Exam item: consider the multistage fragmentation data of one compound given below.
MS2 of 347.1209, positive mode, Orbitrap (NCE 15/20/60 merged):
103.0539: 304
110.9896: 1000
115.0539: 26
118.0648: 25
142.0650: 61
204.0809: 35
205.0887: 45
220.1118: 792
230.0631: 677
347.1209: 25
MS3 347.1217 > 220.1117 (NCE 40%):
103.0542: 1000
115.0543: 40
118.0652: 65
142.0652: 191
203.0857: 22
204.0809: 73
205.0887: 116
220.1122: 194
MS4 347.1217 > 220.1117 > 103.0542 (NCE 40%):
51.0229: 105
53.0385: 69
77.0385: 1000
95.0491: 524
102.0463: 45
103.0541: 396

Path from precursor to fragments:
C21H19N2OS+ -(C5H5NOS)-> C16H14N+ -(C8H7N)-> C8H7+
adduct	[M+H]+
formula	C21H18N2OS
smiles	O=C(NCC(c1ccccc1)c1c[nH]c2ccccc12)c1cccs1
